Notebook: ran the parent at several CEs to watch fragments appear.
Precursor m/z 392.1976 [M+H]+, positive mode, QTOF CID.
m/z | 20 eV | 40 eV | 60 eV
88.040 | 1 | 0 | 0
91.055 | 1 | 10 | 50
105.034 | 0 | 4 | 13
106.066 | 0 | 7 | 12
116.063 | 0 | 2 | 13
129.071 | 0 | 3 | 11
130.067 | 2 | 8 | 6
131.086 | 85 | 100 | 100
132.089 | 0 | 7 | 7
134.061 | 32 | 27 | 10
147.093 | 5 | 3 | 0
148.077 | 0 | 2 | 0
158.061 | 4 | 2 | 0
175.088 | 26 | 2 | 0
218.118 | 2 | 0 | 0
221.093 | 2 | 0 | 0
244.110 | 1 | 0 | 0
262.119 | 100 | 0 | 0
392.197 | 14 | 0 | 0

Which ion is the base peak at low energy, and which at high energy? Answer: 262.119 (C13H16N3O3+) and 131.086 (C10H11+), respectively.
Annotate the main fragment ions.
262.119 C13H16N3O3+, 175.088 C10H11N2O+, 131.086 C10H11+, 129.071 C10H9+, 116.063 C9H8+, 91.055 C7H7+
Which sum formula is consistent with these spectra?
C23H25N3O3
Best-matching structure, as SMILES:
Cc1noc(-c2ccccc2)c1NC(=O)N(CCO)C1CCCc2ccccc21
